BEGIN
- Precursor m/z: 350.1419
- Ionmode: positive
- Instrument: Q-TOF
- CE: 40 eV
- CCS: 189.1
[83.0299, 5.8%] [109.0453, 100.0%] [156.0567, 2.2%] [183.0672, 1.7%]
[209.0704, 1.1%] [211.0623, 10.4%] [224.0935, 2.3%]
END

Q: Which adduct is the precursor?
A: [M+H]+
Q: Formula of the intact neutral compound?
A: C19H16FN5O
Q: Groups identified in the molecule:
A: amide, nitrile, benzene ring, pyrazole, aryl fluoride
Q: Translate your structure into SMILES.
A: CN(Cc1ccccc1F)C(=O)c1ccc(-n2ncc(C#N)c2N)cc1
Q: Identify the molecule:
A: 4-(5-amino-4-cyano-1H-pyrazol-1-yl)-N-[(2-fluorophenyl)methyl]-N-methylbenzamide
